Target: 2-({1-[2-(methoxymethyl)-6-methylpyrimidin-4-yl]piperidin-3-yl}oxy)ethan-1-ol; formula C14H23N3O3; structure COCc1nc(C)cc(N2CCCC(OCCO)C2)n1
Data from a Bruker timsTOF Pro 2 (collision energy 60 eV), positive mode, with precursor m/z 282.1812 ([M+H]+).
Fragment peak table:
107.0608; 999 C6H7N2+ / 82.0657; 994 C5H8N+ / 80.0500; 717 C5H6N+ / 119.0607; 685 C7H7N2+ /
160.0874; 500 C9H10N3+ / 148.0880; 433 C8H10N3+ / 93.0452; 347 C5H5N2+ / 106.0529; 344 C6H6N2+ /
81.0452; 271 / 147.0879; 238 / 106.0656; 237 C7H8N+ / 92.0500; 223 C6H6N+ /
132.0705; 218 C8H8N2+ / 149.0955; 216 / 189.1261; 188 / 66.0343; 172 /
131.0609; 157 C8H7N2+ / 120.0811; 148 / 188.1189; 138 C11H14N3+
